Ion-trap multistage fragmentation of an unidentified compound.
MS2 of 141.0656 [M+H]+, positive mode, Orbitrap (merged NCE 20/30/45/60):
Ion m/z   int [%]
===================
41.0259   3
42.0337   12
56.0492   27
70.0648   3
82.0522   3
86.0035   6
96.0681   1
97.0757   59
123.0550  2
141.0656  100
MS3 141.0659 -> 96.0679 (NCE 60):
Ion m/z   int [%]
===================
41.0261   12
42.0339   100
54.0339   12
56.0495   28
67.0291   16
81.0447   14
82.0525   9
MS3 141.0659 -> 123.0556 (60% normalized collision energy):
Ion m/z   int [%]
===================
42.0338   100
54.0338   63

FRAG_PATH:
C6H9N2O2+ -(CHO2)-> C5H8N2+
C6H9N2O2+ -(H2O)-> C6H7N2O+
Which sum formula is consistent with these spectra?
C6H8N2O2
Q: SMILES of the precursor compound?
OC(=O)c1c(C)n[nH]c1C
